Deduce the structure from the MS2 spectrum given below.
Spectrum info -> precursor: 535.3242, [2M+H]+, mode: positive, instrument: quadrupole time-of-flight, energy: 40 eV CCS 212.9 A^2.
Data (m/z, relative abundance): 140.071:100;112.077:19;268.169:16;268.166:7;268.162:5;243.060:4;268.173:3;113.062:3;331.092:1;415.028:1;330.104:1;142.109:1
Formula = C13H21N3O3
Smiles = CC1CC(=O)NCCN1C(=O)CN1CCCCC1=O
Name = 7-methyl-1-[2-(2-oxopiperidin-1-yl)acetyl]-1,4-diazepan-5-one
